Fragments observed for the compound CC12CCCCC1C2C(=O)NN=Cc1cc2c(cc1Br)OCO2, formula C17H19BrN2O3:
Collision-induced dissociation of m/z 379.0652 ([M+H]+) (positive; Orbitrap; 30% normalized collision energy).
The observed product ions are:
95.0855 79 C7H11+
137.0962 35 C9H13O+
190.0374 49 C9H6N2O3+
225.9500 60 C8H5BrNO2+
227.9656 29 C8H7BrNO2+
242.9765 55 C8H8BrN2O2+
268.9556 100 C9H6BrN2O3+
379.0650 24 C17H20BrN2O3+
